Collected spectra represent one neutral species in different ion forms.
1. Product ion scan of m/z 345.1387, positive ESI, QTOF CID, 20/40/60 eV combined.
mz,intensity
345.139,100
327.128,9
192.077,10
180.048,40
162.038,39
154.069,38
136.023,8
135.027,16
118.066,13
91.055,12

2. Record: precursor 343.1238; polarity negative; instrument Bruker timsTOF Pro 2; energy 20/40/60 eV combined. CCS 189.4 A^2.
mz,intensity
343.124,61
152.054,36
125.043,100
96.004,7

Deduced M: 344.1314 from 345.1387 as [M+H]+; 344.1311 from 343.1238 as [M-H]-.
{"formula": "C17H20N4O2S", "fragments": "from the [M+H]+ precursor, 192.077 C9H10N3O2+, 180.048 C9H10NOS+, 162.038 C9H8NS+, 154.069 C8H12NS+, 135.027 C8H7S+", "name": "2-(4-cyclopentyl-1,3-thiazole-5-amido)-N,N-dimethylpyridine-4-carboxamide", "smiles": "c1c(C(=O)N(C)C)ccnc1NC(=O)c1scnc1C1CCCC1"}
